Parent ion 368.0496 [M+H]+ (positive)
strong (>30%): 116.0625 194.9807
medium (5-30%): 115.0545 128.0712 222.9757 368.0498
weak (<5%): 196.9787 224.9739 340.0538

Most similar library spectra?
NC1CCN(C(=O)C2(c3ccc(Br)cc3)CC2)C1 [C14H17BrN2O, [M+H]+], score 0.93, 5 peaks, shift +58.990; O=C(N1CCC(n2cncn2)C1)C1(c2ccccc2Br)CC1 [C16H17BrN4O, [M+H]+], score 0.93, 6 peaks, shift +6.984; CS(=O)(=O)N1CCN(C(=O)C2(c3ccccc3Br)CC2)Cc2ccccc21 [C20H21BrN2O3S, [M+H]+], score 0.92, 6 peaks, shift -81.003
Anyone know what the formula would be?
C16H18BrNO4
Q: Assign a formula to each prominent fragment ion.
222.9757 C10H8BrO+, 194.9807 C9H8Br+, 128.0712 C6H10NO2+, 116.0625 C9H8+, 115.0545 C9H7+
Structural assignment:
O=C(O)CC1CN(C(=O)C2(c3ccc(Br)cc3)CC2)CCO1
Name:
2-{4-[1-(4-bromophenyl)cyclopropanecarbonyl]morpholin-2-yl}acetic acid
MS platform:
Bruker timsTOF Pro 2
CE:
20/40/60 eV combined
Collision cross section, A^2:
174.8
